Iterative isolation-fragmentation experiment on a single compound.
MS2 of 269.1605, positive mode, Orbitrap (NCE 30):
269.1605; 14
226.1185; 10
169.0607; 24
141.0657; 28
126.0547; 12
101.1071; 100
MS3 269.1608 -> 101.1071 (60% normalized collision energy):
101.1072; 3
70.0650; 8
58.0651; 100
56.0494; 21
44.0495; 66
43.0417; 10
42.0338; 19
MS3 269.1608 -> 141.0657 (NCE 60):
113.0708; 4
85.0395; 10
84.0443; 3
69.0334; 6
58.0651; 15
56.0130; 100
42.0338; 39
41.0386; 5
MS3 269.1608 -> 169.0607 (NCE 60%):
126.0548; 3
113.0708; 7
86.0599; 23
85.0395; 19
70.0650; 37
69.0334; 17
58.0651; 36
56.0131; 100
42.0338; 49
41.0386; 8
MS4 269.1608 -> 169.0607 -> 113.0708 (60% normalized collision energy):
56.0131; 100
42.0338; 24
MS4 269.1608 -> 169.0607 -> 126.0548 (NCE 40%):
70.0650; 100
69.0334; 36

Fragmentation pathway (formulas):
C12H21N4O3+ -(C7H8N2O3)-> C5H13N2+
C12H21N4O3+ -(C6H12N2O)-> C6H9N2O2+
C12H21N4O3+ -(C5H12N2)-> C7H9N2O3+ -(C2O2)-> C5H9N2O+
C12H21N4O3+ -(C5H12N2)-> C7H9N2O3+ -(CHNO)-> C6H8NO2+
- Adduct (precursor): [M+H]+
- what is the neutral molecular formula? C12H20N4O3
- Structure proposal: CN1CCN(C(=O)CCCN2C(=O)CNC2=O)CC1
